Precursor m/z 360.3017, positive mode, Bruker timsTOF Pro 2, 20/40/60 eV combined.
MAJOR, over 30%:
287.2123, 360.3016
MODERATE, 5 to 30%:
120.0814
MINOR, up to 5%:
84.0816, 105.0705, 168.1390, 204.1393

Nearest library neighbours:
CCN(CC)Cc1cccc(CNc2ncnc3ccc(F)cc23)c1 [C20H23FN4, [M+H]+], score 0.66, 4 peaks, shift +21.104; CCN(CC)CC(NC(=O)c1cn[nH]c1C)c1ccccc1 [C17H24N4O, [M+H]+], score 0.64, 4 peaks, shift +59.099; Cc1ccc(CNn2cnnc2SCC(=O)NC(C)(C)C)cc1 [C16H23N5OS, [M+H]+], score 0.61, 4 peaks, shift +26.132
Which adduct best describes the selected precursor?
[M+H]+
State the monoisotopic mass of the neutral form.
359.2937
What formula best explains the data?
C22H37N3O
Rings/DBs:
6
Inferred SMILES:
CCN(CC)CCc1ccc(NC2CCN(C(=O)C(C)(C)C)CC2)cc1
Identified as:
1-[4-({4-[2-(diethylamino)ethyl]phenyl}amino)piperidin-1-yl]-2,2-dimethylpropan-1-one
